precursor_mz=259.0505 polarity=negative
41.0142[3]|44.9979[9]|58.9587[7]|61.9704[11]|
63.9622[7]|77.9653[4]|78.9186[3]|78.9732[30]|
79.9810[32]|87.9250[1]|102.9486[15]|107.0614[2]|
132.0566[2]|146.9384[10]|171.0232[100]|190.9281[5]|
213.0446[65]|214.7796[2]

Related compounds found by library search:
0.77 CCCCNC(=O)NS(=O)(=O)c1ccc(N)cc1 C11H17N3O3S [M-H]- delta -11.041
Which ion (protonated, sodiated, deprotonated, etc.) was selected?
[M+HCOO]-
What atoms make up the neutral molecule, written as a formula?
C7H10N4O2S
What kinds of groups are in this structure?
aniline nitrogen; sulfonamide; guanidine; benzene ring
Write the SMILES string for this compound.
NC(N)=NS(=O)(=O)c1ccc(N)cc1
Record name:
sulfaguanidine
MS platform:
Orbitrap ID-X, MSn scans merged into one pseudo-MS2
CE:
merged NCE 15/20/40/60
